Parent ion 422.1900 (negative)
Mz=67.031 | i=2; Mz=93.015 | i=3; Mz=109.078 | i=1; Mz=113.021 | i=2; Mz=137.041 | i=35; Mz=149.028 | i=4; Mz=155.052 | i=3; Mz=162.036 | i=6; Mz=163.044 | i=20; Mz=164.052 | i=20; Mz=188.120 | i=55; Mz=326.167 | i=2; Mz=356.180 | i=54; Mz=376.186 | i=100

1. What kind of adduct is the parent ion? [M+HCOO]-
2. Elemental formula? C20H25F2N3O2
3. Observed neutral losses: CH2O2 (formic acid from the adduct) to 376.186
4. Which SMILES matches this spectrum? CC(NC(=O)C1CCCOC1c1ccnn1C(C)C)c1ccc(F)cc1F
5. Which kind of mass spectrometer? Bruker timsTOF Pro 2
6. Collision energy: stepped 20/40/60 eV
7. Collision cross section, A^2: 192.3
